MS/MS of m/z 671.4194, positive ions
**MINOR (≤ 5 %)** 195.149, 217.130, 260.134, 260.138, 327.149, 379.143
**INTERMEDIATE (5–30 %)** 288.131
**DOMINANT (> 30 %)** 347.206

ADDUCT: [2M+Na]+
NEUTRAL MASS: 324.2161
FORMULA: C16H28N4O3
SMILES: N1(C(=O)C2CCCC2)CCN(CC(=O)NC(=O)NCCC)CC1
NAME: 1-[2-(4-cyclopentanecarbonylpiperazin-1-yl)acetyl]-3-propylurea
INSTRUMENT: Bruker timsTOF Pro 2
COLLISION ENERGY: 40 eV
CCS: 254.0
